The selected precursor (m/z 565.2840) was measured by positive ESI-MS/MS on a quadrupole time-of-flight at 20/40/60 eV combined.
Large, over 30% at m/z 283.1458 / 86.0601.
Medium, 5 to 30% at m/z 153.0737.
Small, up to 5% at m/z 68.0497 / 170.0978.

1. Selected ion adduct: [2M+H]+
2. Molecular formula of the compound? C14H19FN2O3
3. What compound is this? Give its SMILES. COc1ccc(CCNC(=O)C2CC(O)CN2)cc1F
